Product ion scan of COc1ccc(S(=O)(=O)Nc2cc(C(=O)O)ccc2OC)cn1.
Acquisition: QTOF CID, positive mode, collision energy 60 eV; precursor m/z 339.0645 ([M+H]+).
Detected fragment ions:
- big peaks [above 30% of base peak]: 96.045, 109.052, 124.040, 152.035
- mid-size peaks [5-30%]: 77.027, 77.039, 80.050, 81.033, 92.051, 94.029, 108.045, 121.053
CCS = 247.3
